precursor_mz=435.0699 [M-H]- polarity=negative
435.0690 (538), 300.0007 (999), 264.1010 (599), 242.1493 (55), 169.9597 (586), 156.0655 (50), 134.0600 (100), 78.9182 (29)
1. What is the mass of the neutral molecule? 436.0786
2. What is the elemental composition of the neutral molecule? C23H21BrN2O2
3. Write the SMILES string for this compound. Cc1ccc(C(=O)NC(Cc2ccccc2)C(=O)Nc2ccc(Br)cc2)cc1
4. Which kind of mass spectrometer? Orbitrap ID-X
5. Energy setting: NCE 20%
